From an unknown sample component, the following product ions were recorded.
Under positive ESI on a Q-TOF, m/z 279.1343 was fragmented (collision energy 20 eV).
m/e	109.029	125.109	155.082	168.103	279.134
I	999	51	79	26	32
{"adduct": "[M+H]+", "fragments": "155.082 C7H11N2O2+; 125.109 C7H13N2+; 109.029 C6H5O2+", "formula": "C14H18N2O4", "rdbe": "7", "smiles": "CCCN(C(=O)c1ccc(C)o1)C1CC(=O)N(C)C1=O", "name": "5-methyl-N-(1-methyl-2,5-dioxopyrrolidin-3-yl)-N-propylfuran-2-carboxamide"}
